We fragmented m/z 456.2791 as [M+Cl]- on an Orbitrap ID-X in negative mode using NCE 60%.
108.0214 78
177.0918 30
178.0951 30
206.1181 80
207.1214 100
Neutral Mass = 421.3093
Formula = C27H39N3O
Name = Nevanimibe
Smiles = CC(C)c1cccc(C(C)C)c1NC(=O)NCC1(c2ccc(N(C)C)cc2)CCCC1
